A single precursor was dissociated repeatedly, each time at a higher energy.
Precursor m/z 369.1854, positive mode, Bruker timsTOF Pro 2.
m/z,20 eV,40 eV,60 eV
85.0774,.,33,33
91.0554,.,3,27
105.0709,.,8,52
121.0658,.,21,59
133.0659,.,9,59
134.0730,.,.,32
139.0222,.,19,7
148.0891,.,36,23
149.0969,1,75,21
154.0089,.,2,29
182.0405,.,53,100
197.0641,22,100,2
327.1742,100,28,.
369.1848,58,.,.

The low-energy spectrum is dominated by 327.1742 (C16H27N2O3S+), the high-energy spectrum by 182.0405 (C9H10O2S+).
Question: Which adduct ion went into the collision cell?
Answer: [M+H]+
Question: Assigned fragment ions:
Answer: 327.1742 C16H27N2O3S+, 197.0641 C10H13O2S+, 182.0405 C9H10O2S+, 154.0089 C7H6O2S+, 149.0969 C10H13O+, 148.0891 C10H12O+, 139.0222 C7H7OS+, 121.0658 C8H9O+
Question: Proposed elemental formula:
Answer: C18H28N2O4S
Question: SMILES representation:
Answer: CCOc1ccc(C(C)(C)C)cc1S(=O)(=O)N1CCN(C(C)=O)CC1
